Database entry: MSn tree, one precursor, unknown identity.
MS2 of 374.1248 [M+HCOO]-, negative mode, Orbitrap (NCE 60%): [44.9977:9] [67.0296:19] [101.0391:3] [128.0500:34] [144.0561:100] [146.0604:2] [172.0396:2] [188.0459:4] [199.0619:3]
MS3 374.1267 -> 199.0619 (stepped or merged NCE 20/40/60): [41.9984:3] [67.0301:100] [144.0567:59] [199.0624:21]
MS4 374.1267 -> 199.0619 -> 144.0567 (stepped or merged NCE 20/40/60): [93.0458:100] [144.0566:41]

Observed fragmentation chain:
C20H16N5O3- -(C10H9NO2)-> C10H7N4O- -(C2HNO)-> C8H6N3-
{"formula": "C19H15N5O", "smiles": "O=C(NCc1ccnc(-n2ccnc2)c1)c1cncc2ccccc12"}
